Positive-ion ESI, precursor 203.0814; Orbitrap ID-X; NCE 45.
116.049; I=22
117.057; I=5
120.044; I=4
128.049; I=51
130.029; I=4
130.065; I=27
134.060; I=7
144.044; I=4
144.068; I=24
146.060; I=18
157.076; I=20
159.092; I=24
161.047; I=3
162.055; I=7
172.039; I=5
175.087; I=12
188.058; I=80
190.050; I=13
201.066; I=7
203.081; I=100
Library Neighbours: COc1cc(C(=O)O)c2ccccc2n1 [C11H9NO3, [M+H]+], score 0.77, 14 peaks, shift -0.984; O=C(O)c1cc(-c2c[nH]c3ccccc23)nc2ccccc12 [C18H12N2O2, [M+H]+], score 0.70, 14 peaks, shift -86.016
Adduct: [M+H]+
Formula: C11H10N2O2
Fragments: 188.058 C10H8N2O2+, 175.087 C10H11N2O+, 159.092 C10H11N2+, 157.076 C10H9N2+, 146.060 C9H8NO+, 144.068 C9H8N2+, 130.065 C9H8N+, 128.049 C9H6N+
Smiles: CNc1cc(C(=O)O)c2ccccc2n1
